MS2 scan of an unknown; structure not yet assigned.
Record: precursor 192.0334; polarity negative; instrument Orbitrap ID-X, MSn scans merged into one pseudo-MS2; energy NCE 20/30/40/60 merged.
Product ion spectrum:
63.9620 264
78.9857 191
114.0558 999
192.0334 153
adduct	[M-H]-
neutral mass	193.0409
precursor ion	C6H10NO4S-
formula	C6H11NO4S
groups	carboxylic acid, sulfonamide, pyrrolidine
smiles	CS(=O)(=O)N1CCCC1C(=O)O
